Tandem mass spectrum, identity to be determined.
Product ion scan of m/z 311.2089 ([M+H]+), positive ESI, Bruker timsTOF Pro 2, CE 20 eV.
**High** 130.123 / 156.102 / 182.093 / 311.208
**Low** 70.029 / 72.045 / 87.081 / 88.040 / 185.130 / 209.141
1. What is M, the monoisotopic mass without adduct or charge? 310.2005
2. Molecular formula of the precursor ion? C15H27N4O3+
3. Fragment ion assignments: 182.093 C8H12N3O2+; 156.102 C8H14NO2+; 130.123 C7H16NO+
4. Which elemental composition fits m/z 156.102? C8H14NO2+
5. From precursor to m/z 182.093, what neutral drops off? C7H15NO
6. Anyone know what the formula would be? C15H26N4O3
7. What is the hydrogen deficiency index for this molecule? 5
8. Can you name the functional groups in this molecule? urea, morpholine
9. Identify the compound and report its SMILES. C1C(CCC)OCCN1C(=O)NCc1noc(C(C)(C)C)n1
